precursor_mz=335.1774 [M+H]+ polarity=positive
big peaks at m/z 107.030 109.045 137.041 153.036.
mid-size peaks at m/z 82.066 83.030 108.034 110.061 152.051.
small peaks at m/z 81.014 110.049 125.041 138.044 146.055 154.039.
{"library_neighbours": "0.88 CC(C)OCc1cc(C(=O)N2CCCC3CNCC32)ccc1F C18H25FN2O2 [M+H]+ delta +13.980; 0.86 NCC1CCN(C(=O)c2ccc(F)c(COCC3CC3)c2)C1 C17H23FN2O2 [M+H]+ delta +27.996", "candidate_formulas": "C18H23FN2O3 (+2.6 ppm), C15H28Cl2N4 (+3.1 ppm), C18H26N2O2S (-4.1 ppm); 40 CHNOPSFCl formulas within 10 ppm", "formula": "C18H23FN2O3", "fragments": "153.036 C8H6FO2+, 152.051 C8H7FNO+, 137.041 C8H6FO+, 125.041 C7H6FO+, 110.061 C6H8NO+, 109.045 C7H6F+, 107.030 C7H4F+, 82.066 C5H8N+", "smiles": "O=C1CCC(CCNC(=O)c2ccc(F)c(COCC3CC3)c2)N1", "instrument": "Bruker timsTOF Pro 2", "collision_energy": "60 eV", "ccs": "185.2"}
